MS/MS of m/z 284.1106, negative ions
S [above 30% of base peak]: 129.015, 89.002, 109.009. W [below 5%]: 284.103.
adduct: [M-H]-
neutral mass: 285.1176
formula: C14H17F2NO3
smiles: C1CCOC(CCNC(=O)c2c(F)ccc(O)c2F)C1
name: 2,6-difluoro-3-hydroxy-N-[2-(oxan-2-yl)ethyl]benzamide
instrument: Bruker timsTOF Pro 2
collision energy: 40 eV
ccs: 184.6
